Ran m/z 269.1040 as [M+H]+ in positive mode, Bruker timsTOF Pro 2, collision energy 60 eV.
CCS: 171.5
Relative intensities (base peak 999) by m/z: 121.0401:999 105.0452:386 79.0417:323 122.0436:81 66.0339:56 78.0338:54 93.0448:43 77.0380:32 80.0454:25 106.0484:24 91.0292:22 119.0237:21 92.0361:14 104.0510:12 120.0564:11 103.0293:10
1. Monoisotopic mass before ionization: 268.0960
2. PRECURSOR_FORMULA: C14H13N4O2+
3. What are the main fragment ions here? 79.0417 C5H5N+, 78.0338 C5H4N+, 66.0339 C4H4N+
4. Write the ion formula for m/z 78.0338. C5H4N+
5. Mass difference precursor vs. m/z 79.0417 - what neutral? C9H8N3O2
6. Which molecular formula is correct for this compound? C14H12N4O2
7. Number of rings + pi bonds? 11
8. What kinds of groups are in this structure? pyridine
9. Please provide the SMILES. CCc1cc(-c2nc(-c3ccncc3)no2)cc(=O)[nH]1
